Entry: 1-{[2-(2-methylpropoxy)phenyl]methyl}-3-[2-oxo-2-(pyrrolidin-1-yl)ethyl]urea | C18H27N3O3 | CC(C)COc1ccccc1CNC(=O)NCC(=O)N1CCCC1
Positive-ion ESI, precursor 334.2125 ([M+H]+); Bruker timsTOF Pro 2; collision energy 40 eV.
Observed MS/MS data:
	x=72.0807 y=39
	x=77.0388 y=3
	x=79.0537 y=3
	x=91.0545 y=11
	x=98.0612 y=3
	x=101.0352 y=5
	x=107.0495 y=53
	x=109.0643 y=6
	x=112.0763 y=4
	x=121.0653 y=23
	x=129.0460 y=8
	x=129.1026 y=100
	x=155.0821 y=21
	x=163.1117 y=19
	x=306.0883 y=6
CCS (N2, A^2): 182.7
